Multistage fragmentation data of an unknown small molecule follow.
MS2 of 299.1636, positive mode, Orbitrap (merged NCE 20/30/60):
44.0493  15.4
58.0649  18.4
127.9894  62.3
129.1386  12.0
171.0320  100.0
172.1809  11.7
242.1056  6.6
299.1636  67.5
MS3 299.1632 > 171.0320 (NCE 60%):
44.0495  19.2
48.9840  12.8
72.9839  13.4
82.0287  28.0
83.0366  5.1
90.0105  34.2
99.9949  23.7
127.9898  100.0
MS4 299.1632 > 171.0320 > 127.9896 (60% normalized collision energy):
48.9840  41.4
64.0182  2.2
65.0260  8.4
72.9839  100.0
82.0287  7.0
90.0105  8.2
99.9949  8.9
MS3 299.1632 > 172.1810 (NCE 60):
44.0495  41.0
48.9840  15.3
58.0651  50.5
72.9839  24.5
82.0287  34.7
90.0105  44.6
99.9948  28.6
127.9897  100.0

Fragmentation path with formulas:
C14H24ClN4O+ -(C7H16N2)-> C7H8ClN2O+ -(C2H5N)-> C5H3ClNO+
C14H24ClN4O+ -(C5H2ClNO)-> C9H22N3+
- Which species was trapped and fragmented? [M+H]+
- Which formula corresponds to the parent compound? C14H23ClN4O
- What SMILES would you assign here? CN1CCN(CCNC(=O)c2cc(Cl)c[nH]2)CC1(C)C
